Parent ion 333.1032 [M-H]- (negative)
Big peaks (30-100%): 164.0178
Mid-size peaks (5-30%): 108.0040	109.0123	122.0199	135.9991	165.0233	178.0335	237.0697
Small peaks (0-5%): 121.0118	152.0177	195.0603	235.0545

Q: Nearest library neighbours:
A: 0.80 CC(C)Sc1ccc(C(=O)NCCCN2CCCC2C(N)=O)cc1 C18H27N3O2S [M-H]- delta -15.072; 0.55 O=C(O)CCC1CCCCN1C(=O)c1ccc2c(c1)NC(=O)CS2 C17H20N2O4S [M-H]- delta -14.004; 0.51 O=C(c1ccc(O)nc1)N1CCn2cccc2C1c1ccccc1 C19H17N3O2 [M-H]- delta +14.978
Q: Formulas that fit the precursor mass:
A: C15H15F5N2O (+0.1 ppm), C15H18N4O3S (+1.5 ppm), C10H18F4N4O2S (+5.4 ppm); 77 CHNOPSFCl formulas within 10 ppm
Q: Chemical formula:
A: C15H18N4O3S
Q: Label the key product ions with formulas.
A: 178.0335 C9H8NOS-, 164.0178 C8H6NOS-, 122.0199 C7H6S-, 109.0123 C6H5S-, 108.0040 C6H4S-
Q: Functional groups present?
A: amide; thioether; benzene ring
Q: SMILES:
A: CC(=O)NCCNC(=O)c1ccc(SCc2nc(C)no2)cc1
Q: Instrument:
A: Bruker timsTOF Pro 2
Q: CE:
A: 40 eV
Q: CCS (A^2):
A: 186.2
